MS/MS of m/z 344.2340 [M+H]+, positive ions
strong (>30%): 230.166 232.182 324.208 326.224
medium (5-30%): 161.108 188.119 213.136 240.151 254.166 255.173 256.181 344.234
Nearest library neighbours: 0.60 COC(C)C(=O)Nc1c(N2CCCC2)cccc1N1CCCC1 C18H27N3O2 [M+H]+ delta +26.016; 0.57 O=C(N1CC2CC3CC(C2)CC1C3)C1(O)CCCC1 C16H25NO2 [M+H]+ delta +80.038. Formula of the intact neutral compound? C20H29N3O2. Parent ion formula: C20H30N3O2+. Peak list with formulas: 326.224 C20H28N3O+; 256.181 C16H22N3+; 254.166 C16H20N3+; 240.151 C15H18N3+; 232.182 C14H22N3+; 230.166 C14H20N3+; 188.119 C11H14N3+; 161.108 C10H13N2+. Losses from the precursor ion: H2O (water) to 326.224. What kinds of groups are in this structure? amide, aniline nitrogen, benzene ring, pyrrolidine. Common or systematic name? N-[2,6-bis(pyrrolidin-1-yl)phenyl]-2-(oxolan-2-yl)acetamide. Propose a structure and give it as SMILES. O=C(CC1CCCO1)Nc1c(N2CCCC2)cccc1N1CCCC1. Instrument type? Bruker timsTOF Pro 2. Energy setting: 40 eV. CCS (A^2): 182.1.
